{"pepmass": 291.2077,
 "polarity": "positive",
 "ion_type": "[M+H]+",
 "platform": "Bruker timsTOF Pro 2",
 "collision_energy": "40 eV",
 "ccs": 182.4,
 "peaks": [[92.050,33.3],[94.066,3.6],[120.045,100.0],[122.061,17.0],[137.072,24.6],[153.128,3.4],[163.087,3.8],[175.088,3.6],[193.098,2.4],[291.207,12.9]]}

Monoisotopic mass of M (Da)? 290.1994
Formula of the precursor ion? C17H27N2O2+
Major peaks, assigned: 137.072 C7H9N2O+; 120.045 C7H6NO+; 92.050 C6H6N+
Annotate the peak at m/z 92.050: C6H6N+
From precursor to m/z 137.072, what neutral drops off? C10H18O
Write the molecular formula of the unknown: C17H26N2O2
Double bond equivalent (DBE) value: 6
Substructures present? amide, pyridine
Structure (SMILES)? CCC(CC)C1CC(NC(=O)c2cccnc2C)CCO1
Record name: 2-methyl-N-[2-(pentan-3-yl)oxan-4-yl]pyridine-3-carboxamide
